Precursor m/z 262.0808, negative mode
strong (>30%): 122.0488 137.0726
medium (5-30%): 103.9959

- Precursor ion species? [M-H]-
- Molecular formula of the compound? C10H12F3N3O2
- Identify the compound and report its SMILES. COc1ncc(C)cc1NC(=O)NCC(F)(F)F
- Instrument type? Bruker timsTOF Pro 2
- Energy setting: 20/40/60 eV combined
- Collision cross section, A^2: 157.4
